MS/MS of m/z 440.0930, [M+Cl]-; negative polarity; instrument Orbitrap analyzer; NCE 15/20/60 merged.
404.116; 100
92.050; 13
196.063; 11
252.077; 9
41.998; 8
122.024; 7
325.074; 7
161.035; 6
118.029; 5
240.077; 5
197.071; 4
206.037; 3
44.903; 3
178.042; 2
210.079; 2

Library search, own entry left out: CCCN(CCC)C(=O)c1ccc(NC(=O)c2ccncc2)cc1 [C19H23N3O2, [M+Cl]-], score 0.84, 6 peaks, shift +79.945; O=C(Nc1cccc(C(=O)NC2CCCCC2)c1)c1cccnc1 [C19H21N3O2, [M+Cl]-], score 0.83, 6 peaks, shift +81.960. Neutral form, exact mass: 405.1244. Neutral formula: C23H20ClN3O2. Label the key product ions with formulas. 404.116 C23H19ClN3O2-; 325.074 C18H14ClN2O2-; 252.077 C14H10N3O2-; 92.050 C6H6N-; 41.998 CNO-. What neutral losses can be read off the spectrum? ClH (hydrogen chloride) to 404.116. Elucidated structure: O=C(NCC1(c2ccc(Cl)cc2)CC1)c1ccc(NC(=O)c2ccncc2)cc1.
